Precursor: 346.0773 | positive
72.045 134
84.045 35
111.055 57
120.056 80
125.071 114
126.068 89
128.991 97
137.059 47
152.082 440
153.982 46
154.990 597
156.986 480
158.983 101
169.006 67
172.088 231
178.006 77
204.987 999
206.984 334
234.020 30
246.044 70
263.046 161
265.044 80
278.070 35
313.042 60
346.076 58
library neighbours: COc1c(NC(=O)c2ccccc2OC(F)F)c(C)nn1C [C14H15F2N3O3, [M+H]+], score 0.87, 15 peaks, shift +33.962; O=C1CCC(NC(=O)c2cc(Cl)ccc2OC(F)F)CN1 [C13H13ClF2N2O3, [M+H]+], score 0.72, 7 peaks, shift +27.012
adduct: [M+H]+
formula: C14H14ClF2N3O3
fragments: 204.987 C8H4ClF2O2+; 152.082 C7H10N3O+; 125.071 C6H9N2O+
rdbe: 8
smiles: COc1c(NC(=O)c2cc(Cl)ccc2OC(F)F)c(C)nn1C
instrument: Bruker timsTOF Pro 2
collision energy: 40 eV
ccs: 176.1
